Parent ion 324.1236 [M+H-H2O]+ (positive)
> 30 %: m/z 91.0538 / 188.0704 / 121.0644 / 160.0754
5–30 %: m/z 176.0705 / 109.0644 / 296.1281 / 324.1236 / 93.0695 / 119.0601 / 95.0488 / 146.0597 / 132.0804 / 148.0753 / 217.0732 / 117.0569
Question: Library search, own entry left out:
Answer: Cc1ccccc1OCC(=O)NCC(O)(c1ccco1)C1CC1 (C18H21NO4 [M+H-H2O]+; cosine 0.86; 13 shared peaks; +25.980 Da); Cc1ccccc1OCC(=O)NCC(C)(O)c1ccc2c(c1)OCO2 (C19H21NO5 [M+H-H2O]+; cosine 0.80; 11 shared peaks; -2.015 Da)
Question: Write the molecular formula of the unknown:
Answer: C19H19NO5
Question: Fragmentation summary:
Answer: 188.0704 C11H10NO2+; 176.0705 C10H10NO2+; 160.0754 C10H10NO+; 121.0644 C8H9O+; 91.0538 C7H7+
Question: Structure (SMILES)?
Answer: Cc1ccccc1OCC(=O)NCC(O)(c1ccoc1)c1ccco1
Question: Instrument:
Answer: Orbitrap ID-X
Question: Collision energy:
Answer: stepped or merged NCE 15/20/30/60
